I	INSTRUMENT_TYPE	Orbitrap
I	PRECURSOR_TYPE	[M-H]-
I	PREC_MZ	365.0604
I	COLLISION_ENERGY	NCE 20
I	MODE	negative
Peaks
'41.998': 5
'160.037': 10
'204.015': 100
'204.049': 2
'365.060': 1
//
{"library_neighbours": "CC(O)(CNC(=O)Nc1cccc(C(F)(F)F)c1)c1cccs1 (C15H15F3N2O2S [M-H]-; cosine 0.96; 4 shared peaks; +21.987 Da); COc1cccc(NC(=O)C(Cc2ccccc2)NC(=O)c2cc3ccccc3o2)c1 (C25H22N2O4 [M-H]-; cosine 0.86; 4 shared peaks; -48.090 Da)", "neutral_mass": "366.0684", "formula": "C14H17F3N2O2S2", "groups": "alcohol, urea, thioether, benzene ring, trifluoromethyl", "smiles": "O=C(NCC1(O)CSCCSC1)Nc1ccc(C(F)(F)F)cc1"}
